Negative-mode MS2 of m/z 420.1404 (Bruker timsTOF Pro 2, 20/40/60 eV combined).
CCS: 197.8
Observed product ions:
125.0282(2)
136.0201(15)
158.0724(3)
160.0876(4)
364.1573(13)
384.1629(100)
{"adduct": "[M+Cl]-", "neutral_losses": "ClH (hydrogen chloride) to 384.1629", "formula": "C20H21F2N5O", "smiles": "CC(C(=O)Nc1cc(F)ccc1F)N1CCC(c2nnc3ccccn23)CC1"}
